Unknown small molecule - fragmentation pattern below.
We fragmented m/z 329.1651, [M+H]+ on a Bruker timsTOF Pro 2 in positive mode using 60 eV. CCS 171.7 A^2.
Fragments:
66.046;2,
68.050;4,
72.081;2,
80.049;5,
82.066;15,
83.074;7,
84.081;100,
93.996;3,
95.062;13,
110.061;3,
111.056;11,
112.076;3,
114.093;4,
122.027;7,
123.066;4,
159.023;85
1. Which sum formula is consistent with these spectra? C14H24N4O3S
2. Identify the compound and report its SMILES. CCN(C)C(=O)C1CCCN(S(=O)(=O)c2c(C)n[nH]c2C)C1
3. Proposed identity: 1-[(3,5-dimethyl-1H-pyrazol-4-yl)sulfonyl]-N-ethyl-N-methylpiperidine-3-carboxamide
